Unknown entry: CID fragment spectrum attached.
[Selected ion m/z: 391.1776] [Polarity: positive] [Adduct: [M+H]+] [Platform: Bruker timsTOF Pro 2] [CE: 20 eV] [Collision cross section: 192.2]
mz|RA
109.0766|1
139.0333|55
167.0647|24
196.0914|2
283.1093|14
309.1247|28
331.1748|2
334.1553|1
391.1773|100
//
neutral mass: 390.1701
formula: C17H25F3N4OS
groups: amide, tertiary amine, thioether, pyrazole, trifluoromethyl
smiles: Cn1cc(C2CSCCN2CC(=O)NC2CCC(C(F)(F)F)CC2)cn1
